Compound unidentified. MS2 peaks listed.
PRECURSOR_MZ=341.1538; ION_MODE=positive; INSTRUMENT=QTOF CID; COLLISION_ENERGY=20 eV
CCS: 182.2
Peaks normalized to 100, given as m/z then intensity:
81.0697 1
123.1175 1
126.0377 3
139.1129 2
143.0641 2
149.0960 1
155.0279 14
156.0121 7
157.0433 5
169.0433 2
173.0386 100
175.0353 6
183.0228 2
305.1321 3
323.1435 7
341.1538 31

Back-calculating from [M+H]+, 341.1538 - 1.0073 yields a neutral mass of 340.1465 Da.
59 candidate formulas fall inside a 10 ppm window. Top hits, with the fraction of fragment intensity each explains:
C16H24N2O4S +2.5 ppm, 95%
C12H23F2N4O3P -3.1 ppm, 83%
C15H26ClFO5 +3.7 ppm, 85%
C11H25ClN6O2S +5.0 ppm, 82%
C10H25N6O3PS +5.5 ppm, 98%
Rather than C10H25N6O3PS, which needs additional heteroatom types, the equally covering C16H24N2O4S is selected (+2.5 ppm, RDBE 6).
Going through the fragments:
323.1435 C16H23N2O3S+, loss of water (H2O)
157.0433 C6H9N2OS+, loss of C10H16O3
156.0121 C6H6NO2S+, loss of C10H19NO2
155.0279 C6H7N2OS+, loss of C10H18O3
Formula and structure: C16H24N2O4S; Cc1sc(CNC(=O)C(O)C2CCCCCCC2)nc1C(=O)O
